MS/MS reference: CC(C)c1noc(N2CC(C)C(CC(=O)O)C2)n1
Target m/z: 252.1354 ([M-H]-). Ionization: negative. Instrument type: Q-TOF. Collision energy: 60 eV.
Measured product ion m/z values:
≤ 5 %	227.132
> 30 %	81.044 109.040 121.040 123.091 125.058
CCS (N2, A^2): 195.1
